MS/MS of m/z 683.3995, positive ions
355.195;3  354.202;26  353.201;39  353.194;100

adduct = [2M+Na]+
formula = C18H26N4O2
instrument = Bruker timsTOF Pro 2
collision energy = 40 eV
ccs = 271.3
